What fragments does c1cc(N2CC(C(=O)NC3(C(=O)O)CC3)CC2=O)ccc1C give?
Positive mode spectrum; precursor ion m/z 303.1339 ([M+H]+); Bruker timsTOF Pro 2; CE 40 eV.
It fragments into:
**strong** 120.081
**medium** 91.055,174.092
**weak** 93.070,118.066,138.055,146.060,146.097
Ion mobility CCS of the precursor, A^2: 169.8
